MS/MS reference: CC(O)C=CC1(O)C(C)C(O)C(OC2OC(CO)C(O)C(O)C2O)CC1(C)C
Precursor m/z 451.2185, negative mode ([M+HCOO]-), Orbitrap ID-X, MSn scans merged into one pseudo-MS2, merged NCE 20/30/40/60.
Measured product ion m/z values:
44.9980/0.777 CHO2-
55.0187/0.247 C3H3O-
59.0136/0.169 C2H3O2-
71.0137/0.160 C3H3O2-
101.0243/0.330 C4H5O3-
141.0920/0.219 C8H13O2-
161.0454/0.232 C6H9O5-
405.2107/1.000
